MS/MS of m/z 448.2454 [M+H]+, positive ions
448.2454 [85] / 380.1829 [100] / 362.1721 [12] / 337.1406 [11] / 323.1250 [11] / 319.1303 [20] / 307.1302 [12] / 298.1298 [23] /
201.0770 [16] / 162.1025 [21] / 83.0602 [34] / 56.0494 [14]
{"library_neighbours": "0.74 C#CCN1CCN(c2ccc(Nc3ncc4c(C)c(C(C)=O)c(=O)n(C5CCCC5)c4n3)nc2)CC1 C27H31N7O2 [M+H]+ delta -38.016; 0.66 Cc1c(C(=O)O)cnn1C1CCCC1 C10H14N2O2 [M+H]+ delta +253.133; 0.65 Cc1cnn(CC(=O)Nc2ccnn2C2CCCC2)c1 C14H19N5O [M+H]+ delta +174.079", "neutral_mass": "447.2383", "formula": "C24H29N7O2", "fragments": "380.1829 C19H22N7O2+; 162.1025 C9H12N3+; 83.0602 C4H7N2+", "class": "Organoheterocyclic compounds > Diazinanes > Piperazines", "name": "Palbociclib", "smiles": "CC(=O)c1c(C)c2cnc(Nc3ccc(N4CCNCC4)cn3)nc2n(C2CCCC2)c1=O", "instrument": "Orbitrap ID-X, MSn scans merged into one pseudo-MS2", "collision_energy": "merged NCE 20/40/45/60"}
